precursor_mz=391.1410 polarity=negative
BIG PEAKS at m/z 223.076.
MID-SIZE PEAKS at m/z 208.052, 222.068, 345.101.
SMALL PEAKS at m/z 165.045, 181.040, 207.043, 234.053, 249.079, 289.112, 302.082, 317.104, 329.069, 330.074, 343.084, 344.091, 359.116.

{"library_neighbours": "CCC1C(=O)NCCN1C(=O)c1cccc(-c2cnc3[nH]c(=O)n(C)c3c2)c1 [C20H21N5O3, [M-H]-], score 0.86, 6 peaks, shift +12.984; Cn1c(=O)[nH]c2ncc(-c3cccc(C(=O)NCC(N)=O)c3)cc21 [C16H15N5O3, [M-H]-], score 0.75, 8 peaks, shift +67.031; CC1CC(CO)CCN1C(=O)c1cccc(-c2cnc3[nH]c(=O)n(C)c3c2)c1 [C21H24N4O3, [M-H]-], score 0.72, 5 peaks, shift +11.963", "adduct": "[M-H]-", "formula": "C21H20N4O4", "fragments": "345.101 C19H13N4O3-, 222.068 C13H8N3O-, 208.052 C12H6N3O-", "smiles": "c1ccc(-c2c[nH]c3nc(=O)n(C)c-3c2)cc1C(=O)NC(COC)c1ccco1", "instrument": "Bruker timsTOF Pro 2", "collision_energy": "60 eV", "ccs": "207.9"}
